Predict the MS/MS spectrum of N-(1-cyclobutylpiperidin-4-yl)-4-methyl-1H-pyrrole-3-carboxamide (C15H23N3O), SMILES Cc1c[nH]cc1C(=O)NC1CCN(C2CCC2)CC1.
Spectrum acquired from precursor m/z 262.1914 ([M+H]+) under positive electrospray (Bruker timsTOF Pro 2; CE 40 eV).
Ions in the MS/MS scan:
80.049, 64
84.081, 42
108.045, 999
110.097, 65
138.128, 240
155.155, 57
Ion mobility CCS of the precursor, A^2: 162.4
